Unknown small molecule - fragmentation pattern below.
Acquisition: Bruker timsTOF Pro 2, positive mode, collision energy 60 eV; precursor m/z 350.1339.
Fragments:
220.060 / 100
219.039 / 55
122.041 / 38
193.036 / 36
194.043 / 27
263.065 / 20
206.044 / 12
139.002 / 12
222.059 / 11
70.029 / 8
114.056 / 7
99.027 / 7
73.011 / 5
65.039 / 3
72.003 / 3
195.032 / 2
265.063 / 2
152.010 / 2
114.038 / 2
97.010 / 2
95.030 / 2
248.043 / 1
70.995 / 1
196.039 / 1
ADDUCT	[M+H]+
NEUTRAL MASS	349.1260
PRECURSOR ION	C17H21FN3O2S+
FRAGMENTS	263.065 C13H12FN2OS+; 220.060 C12H11FNS+; 219.039 C11H8FN2S+; 194.043 C10H9FNS+; 193.036 C10H8FNS+
NEUTRAL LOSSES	C4H9NO (morpholine) to 263.065
FORMULA	C17H20FN3O2S
RDBE	9
GROUPS	urea, benzene ring, morpholine, thiazole, aryl fluoride
SMILES	Cc1nc(-c2ccc(F)cc2)sc1C(C)NC(=O)N1CCOCC1
